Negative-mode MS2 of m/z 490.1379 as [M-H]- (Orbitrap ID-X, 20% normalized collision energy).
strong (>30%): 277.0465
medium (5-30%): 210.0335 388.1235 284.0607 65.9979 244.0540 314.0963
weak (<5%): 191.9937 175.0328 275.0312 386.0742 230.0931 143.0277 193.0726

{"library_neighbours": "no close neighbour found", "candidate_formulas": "C25H25N5O2S2 (+0.4 ppm), C16H23ClFN9O6 (+1.6 ppm), C18H23F2N5O9 (-2.5 ppm), C17H30FNO12S (-4.3 ppm); 182 CHNOPSFCl formulas within 5 ppm", "formula": "C25H25N5O2S2", "smiles": "CCC(Sc1nc(=O)cc(N)n1CCc1ccccc1)C(=O)Nc1nc(-c2ccccc2)cs1"}
